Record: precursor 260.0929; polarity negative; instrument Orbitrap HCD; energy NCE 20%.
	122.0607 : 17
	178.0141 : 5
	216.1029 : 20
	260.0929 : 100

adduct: [M-H]-
candidate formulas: C14H15NO4 (+0.3 ppm), C6H17ClFN5O3 (-0.8 ppm), C9H18F3NO2S (-3.3 ppm), C11H16FNO5 (-4.1 ppm), C8H16N5O3P (+4.2 ppm); 10 CHNOPSFCl formulas within 5 ppm
formula: C14H15NO4
precursor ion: C14H14NO4-
fragments: 216.1029 C13H14NO2-; 178.0141 C8H4NO4-; 122.0607 C7H8NO-
smiles: COc1cc(NC(=O)C2CC=CC2)ccc1C(=O)O
name: 4-(cyclopent-3-ene-1-amido)-2-methoxybenzoic acid
